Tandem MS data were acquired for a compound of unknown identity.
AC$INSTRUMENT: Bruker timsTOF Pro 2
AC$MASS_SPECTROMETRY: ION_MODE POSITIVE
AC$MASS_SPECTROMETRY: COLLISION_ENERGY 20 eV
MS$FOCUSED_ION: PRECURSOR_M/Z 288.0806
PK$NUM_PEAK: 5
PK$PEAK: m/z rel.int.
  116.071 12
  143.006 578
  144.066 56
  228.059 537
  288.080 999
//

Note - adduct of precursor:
[M+H]+
Which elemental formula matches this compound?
C13H15ClFNO3
Inferred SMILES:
COC(=O)C1CN(Cc2cc(F)ccc2Cl)CCO1
